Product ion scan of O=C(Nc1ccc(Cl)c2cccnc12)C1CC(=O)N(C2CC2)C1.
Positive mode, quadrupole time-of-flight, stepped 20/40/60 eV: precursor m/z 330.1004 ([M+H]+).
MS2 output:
over 30%	179.038 [C9H8ClN2+] 215.037 [C12H8ClN2+] 261.043 [C13H10ClN2O2+] 330.101 [C17H17ClN3O2+]
5 to 30%	124.076 [C7H10NO+] 144.069 [C9H8N2+] 152.071 [C8H10NO2+] 233.048 [C12H10ClN2O+] 273.043 [C14H10ClN2O2+] 312.091 [C17H15ClN3O+]
Collision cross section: 175.3
